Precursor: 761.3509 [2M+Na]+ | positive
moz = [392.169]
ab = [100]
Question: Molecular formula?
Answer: C19H23N5O3
Question: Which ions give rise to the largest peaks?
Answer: 392.169 C19H23N5NaO3+
Question: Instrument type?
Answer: Bruker timsTOF Pro 2
Question: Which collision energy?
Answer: 20/40/60 eV combined
Question: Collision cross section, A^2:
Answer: 257.6
